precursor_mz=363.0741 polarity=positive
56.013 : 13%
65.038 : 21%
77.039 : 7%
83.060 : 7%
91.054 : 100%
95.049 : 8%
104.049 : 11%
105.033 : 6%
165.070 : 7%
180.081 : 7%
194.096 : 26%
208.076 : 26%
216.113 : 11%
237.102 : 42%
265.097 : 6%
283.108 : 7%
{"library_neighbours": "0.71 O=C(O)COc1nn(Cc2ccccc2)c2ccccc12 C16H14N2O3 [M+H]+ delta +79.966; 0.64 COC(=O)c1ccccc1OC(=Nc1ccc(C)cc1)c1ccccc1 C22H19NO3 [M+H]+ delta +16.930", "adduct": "[M+H]+", "candidate_formulas": "C16H15N2O6P (+0.1 ppm), C12H18ClF3N2O3S (-2.9 ppm), C10H12ClF5N6O (-3.6 ppm), C18H11ClN6O (-4.0 ppm), C8H14ClF3N8OS (+4.5 ppm); 75 CHNOPSFCl formulas within 5 ppm", "formula": "C16H15N2O6P", "precursor_ion": "C16H16N2O6P+", "diagnostic_ions": "77.039 = phenyl", "class": "Benzenoids > Benzene and substituted derivatives > Diphenylmethanes", "smiles": "c1ccc(C2(c3ccccc3)NC(=O)N(COP(=O)(O)O)C2=O)cc1", "name": "Fosphenytoin", "instrument": "Orbitrap ID-X, MSn scans merged into one pseudo-MS2", "collision_energy": "merged NCE 15/20/40/60"}
